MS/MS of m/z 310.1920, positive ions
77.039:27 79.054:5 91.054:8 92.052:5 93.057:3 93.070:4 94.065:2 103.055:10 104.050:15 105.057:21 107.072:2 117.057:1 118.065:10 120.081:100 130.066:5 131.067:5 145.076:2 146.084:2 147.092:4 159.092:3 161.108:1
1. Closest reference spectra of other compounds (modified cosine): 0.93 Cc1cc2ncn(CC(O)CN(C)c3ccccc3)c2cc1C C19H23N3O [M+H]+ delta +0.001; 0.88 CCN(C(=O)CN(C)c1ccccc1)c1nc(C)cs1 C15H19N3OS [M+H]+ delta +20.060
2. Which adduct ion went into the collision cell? [M+NH4]+
3. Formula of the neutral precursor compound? C16H21FN2O2
4. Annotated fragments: 120.081 C8H10N+; 105.057 C7H7N+; 77.039 C6H5+
5. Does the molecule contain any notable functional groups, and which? amide; secondary amine; benzene ring; piperidine; morpholine; aryl fluoride
6. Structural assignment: O=C(C1CCCNC1)N1CCOC(c2ccccc2F)C1
7. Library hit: 2-(2-fluorophenyl)-4-(piperidine-3-carbonyl)morpholine
8. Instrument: Bruker timsTOF Pro 2
9. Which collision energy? 60 eV
10. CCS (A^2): 175.9
